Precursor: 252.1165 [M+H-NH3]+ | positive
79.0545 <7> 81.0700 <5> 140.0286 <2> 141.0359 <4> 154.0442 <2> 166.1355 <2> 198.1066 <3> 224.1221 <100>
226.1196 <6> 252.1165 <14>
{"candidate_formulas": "C12H20N4OS (0.0 ppm), C13H21N2O2P (+6.4 ppm), C12H17FN4O2 (+8.3 ppm); 16 CHNOPSFCl formulas within 10 ppm", "formula": "C12H20N4OS", "neutral_losses": "CO (carbon monoxide) to 224.1221", "smiles": "CC(Sc1nc(CCC2CCCC2)n[nH]1)C(N)=O", "instrument": "Bruker timsTOF Pro 2", "collision_energy": "20/40/60 eV combined", "ccs": "159.3"}
